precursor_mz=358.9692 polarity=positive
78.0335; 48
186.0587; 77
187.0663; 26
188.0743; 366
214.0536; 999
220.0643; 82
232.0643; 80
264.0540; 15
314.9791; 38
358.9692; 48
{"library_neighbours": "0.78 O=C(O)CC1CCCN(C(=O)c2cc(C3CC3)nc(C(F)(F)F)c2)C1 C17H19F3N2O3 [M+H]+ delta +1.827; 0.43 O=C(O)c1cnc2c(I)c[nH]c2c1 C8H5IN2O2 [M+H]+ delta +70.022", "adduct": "[M+H]+", "neutral_mass": "357.9615", "formula": "C12H8FIN2O2", "fragments": "314.9791 C11H9FIN2+; 232.0643 C12H9FN2O2+; 214.0536 C12H7FN2O+; 188.0743 C11H9FN2+; 186.0587 C11H7FN2+; 78.0335 C5H4N+", "neutral_losses": "CO2 (carbon dioxide) to 314.9791, I (an iodine radical) to 232.0643", "groups": "carboxylic acid, aniline nitrogen, benzene ring, pyridine, aryl fluoride", "smiles": "O=C(O)c1ccncc1Nc1ccc(I)cc1F", "instrument": "Orbitrap ID-X", "collision_energy": "45% (normalized)"}
